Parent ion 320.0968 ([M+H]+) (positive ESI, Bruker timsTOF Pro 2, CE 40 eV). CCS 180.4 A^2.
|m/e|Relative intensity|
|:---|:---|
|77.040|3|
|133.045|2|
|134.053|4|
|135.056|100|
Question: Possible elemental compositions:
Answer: C16H15ClFN3O (+2.4 ppm), C8H19ClFN5O3S (+4.4 ppm), C9H9F4N9 (-6.8 ppm); 57 CHNOPSFCl formulas within 10 ppm
Question: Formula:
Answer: C16H15ClFN3O
Question: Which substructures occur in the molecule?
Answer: amide; benzene ring; pyrazole; aryl fluoride; aryl chloride
Question: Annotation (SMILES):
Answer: O=C(NC1CC1c1ccc(Cl)c(F)c1)c1n[nH]c2c1CCC2
